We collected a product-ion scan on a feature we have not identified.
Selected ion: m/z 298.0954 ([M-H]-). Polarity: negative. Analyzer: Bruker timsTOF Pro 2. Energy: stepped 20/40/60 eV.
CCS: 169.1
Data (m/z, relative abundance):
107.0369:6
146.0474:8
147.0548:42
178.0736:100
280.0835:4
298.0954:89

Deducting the [M-H]- adduct from the precursor gives 298.0954 + 1.0073 = 299.1027 Da.
Mass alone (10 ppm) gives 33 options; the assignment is C14H13N5O3, error +2.8 ppm, RDBE 11.
Peak-by-peak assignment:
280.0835 C14H10N5O2-, loss of water (H2O)
178.0736 C7H8N5O-, loss of C7H4O2
147.0548 C8H7N2O-, loss of C6H5N3O2
146.0474 C6H4N5-, loss of C8H8O3
Result: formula C14H13N5O3, SMILES c1(N)nc(COC)ncc1-c1noc(-c2ccccc2O)n1
